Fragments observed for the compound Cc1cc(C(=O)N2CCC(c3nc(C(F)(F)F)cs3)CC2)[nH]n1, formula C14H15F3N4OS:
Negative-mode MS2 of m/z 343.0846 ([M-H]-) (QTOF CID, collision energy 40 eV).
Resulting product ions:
Major (30-100%)	150.067, 81.047, 124.967, 214.086
Moderate (5-30%)	261.031, 195.039, 235.053, 124.051
CCS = 183.5
